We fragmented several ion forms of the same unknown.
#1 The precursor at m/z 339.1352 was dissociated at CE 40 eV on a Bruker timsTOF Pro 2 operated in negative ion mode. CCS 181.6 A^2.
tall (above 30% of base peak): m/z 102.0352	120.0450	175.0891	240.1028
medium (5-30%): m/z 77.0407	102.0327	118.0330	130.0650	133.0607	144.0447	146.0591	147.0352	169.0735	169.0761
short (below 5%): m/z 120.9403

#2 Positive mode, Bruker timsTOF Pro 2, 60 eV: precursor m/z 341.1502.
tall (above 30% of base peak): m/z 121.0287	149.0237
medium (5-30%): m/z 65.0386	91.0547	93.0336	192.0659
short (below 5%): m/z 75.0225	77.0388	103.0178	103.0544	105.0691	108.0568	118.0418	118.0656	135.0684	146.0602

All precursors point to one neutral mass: 340.1425 from 339.1352 as [M-H]-; 340.1429 from 341.1502 as [M+H]+.
{"formula": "C19H20N2O4", "fragments": "from the [M+H]+ precursor, 192.0659 C10H10NO3+; 149.0237 C8H5O3+; 121.0287 C7H5O2+; 93.0336 C6H5O+; 65.0386 C5H5+", "smiles": "COc1ccccc1C1CNCCN1C(=O)c1cccc(C(=O)O)c1"}
